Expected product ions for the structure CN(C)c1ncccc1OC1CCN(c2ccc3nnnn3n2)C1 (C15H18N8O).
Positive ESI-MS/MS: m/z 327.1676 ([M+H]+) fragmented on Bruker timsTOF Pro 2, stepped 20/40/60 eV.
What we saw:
SHORT at m/z 80.0506; 95.0394; 135.0679; 149.0717.
MEDIUM at m/z 77.0396; 79.0551; 96.0449; 109.0529; 116.0501; 117.0578; 124.0637; 132.0688; 137.0716; 139.0872; 161.0830; 202.0982; 327.1682.
TALL at m/z 106.0658; 133.0767.
CCS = 166.1
